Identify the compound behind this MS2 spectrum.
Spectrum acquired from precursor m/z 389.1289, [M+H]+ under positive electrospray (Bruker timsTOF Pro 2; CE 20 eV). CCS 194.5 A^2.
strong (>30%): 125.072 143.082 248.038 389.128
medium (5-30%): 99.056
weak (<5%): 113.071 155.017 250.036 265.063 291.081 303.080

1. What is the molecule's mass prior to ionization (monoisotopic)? 388.1205
2. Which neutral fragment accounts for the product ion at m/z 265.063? C6H8N2O
3. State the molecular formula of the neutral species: C18H20N4O4S
4. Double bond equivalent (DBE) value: 11
5. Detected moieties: amide; urea; benzene ring
6. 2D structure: Cc1ccc(S(=O)(=O)n2ccc(C(=O)N3CC(N4CCNC4=O)C3)c2)cc1
